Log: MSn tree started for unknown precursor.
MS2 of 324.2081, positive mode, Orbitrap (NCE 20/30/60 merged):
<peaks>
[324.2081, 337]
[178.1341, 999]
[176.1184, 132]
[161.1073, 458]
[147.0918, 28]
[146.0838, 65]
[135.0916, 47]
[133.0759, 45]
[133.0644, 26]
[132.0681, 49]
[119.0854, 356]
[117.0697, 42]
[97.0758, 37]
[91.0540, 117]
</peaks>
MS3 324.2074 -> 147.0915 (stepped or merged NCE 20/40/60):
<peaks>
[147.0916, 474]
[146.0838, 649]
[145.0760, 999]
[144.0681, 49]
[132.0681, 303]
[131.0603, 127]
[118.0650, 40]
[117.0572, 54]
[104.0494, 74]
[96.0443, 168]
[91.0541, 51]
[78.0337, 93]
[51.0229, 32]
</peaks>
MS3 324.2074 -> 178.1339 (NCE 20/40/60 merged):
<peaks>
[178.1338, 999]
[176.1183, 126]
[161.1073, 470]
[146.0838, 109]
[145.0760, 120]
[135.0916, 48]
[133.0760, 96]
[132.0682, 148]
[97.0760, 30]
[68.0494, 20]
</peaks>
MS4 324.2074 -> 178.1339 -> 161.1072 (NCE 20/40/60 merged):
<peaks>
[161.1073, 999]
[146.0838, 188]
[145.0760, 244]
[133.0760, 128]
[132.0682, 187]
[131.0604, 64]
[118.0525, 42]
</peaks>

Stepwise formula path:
C20H26N3O+ -(C11H15NO)-> C9H11N2+
C20H26N3O+ -(C10H10O)-> C10H16N3+ -(H3N)-> C10H13N2+
adduct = [M+H]+
formula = C20H25N3O
smiles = CCc1ccc(CC(=O)N2CCC(c3nccc(C)n3)CC2)cc1
